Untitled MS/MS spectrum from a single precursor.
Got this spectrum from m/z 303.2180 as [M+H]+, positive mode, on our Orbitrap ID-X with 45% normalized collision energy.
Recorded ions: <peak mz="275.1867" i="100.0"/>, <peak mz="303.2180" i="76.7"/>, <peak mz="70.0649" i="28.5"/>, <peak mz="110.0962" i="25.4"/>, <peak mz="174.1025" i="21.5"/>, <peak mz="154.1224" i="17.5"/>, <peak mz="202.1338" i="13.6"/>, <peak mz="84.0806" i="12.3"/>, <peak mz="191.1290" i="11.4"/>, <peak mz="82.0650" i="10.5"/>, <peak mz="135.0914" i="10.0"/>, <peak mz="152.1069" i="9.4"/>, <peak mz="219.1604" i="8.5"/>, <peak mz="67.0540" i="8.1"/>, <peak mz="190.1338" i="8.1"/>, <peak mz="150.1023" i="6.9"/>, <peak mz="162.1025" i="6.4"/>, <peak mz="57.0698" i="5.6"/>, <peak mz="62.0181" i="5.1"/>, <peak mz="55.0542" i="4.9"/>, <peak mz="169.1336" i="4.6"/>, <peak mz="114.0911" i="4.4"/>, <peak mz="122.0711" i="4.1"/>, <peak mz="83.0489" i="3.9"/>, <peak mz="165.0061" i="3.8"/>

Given [M+H]+, one obtains M = 303.2180 - 1.0073 = 302.2107 Da.
Searched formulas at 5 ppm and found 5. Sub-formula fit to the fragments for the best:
C17H26N4O +0.2 ppm, 97%
C17H34S2 +1.8 ppm, 7%
C14H27FN4O2 -3.6 ppm, 70%
C16H30O5 +4.6 ppm, 7%
Fragment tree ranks C17H26N4O first (+0.2 ppm, RDBE 7).
MS2 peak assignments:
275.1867 C15H23N4O+, loss of ethylene (C2H4)
202.1338 C12H16N3+, loss of C5H11NO
191.1290 C10H15N4+, loss of C7H12O
174.1025 C10H12N3+, loss of C7H15NO
154.1224 C9H16NO+, loss of C8H11N3
110.0962 C7H12N+, loss of C10H15N3O
84.0806 C5H10N+, loss of C12H17N3O
82.0650 C5H8N+, loss of C12H19N3O
70.0649 C4H8N+, loss of C13H19N3O; pyrrolinium (proline/pyrrolidine immonium)
Fragment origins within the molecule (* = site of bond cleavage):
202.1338 *CCC(C*)Nc1cc(C2CCC2)ncn1
154.1224 *C1CCN(C2CCOCC2)C1
70.0649 *C1CCN(*)C1
Pretty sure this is c1nc(NC2CCN(C3CCOCC3)C2)cc(C2CCC2)n1 - formula checks out as C17H26N4O.
